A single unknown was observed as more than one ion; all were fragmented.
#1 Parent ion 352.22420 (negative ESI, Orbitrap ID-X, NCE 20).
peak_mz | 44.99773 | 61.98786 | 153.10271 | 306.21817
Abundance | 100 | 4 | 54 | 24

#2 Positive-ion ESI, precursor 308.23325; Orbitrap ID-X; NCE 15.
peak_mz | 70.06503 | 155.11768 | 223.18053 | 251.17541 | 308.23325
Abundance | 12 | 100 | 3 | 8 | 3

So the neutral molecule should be 307.2260 from 352.22420 as [M+HCOO]-; 307.2260 from 308.23325 as [M+H]+.
What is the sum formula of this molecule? C17H29N3O2. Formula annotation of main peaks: from the [M+H]+ precursor, 251.17541 C14H23N2O2+; 155.11768 C8H15N2O+; 70.06503 C4H8N+. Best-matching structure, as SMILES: CC(NC(=O)N1CCCC1C(=O)NC1CC1)C1CCCCC1.
